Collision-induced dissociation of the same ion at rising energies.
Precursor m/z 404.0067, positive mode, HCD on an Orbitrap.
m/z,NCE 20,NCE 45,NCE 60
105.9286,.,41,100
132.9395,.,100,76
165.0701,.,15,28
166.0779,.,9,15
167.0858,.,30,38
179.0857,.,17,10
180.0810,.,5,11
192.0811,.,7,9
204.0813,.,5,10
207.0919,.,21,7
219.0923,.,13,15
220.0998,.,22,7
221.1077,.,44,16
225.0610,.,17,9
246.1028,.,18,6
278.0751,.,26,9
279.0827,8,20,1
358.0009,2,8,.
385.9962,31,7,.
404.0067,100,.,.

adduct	[M+H]+
formula	C17H14BrN3O2S
smiles	O=C(O)CSc1nnc(Br)n1-c1ccc(C2CC2)c2ccccc12
name	Lesinurad
